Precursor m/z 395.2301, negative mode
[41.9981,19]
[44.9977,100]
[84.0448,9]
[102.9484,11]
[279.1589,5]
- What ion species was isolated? [M+HCOO]-
- Possible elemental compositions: C18H30N4O3 (+0.3 ppm), C13H31ClN8O (+2.7 ppm), C15H31FN4O4 (-3.0 ppm); 11 CHNOPSFCl formulas within 5 ppm
- Neutral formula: C18H30N4O3
- Deduce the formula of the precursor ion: C19H31N4O5-
- Interpreted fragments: 84.0448 C4H6NO-; 41.9981 CNO-
- Notable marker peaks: 41.9981 = cyanate
- Present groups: tertiary amine, urea, morpholine
- Suggested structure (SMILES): CCc1onc(C)c1NC(=O)NCC1(N2CCOCC2)CCCCC1
- Which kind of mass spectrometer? Orbitrap ID-X
- Which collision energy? NCE 60
